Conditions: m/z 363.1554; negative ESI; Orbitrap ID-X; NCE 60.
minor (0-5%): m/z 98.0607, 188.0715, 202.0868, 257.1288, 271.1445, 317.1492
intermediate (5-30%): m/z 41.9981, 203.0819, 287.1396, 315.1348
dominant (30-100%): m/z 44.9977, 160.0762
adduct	[M+HCOO]-
formula	C17H22N2O4
smiles	O=C(NC1(CO)CCOCC1)c1cccc(N2CCCC2=O)c1
